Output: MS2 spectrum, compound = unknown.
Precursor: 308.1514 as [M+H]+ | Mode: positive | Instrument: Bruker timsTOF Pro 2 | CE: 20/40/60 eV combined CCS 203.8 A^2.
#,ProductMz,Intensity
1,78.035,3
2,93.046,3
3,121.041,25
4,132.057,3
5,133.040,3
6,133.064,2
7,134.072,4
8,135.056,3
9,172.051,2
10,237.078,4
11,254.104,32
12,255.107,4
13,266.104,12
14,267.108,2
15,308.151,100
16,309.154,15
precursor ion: C17H18N5O+
fragments: 266.104 C14H12N5O+; 254.104 C13H12N5O+; 121.041 C6H5N2O+
formula: C17H17N5O
groups: amide; aniline nitrogen; benzene ring; pyridine; imidazole
smiles: O=C(Nc1ccc2nc[nH]c2c1)c1ccc(NCC2CC2)nc1
